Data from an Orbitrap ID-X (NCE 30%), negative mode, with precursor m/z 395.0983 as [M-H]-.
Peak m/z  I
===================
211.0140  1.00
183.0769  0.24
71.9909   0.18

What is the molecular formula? C17H18F2N4O3S. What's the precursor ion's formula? C17H17F2N4O3S-. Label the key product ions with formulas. 211.0140 C9H5F2N2S-. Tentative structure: COC1CC(C(N)=O)N(CC(=O)Nc2nc(-c3ccc(F)c(F)c3)cs2)C1.
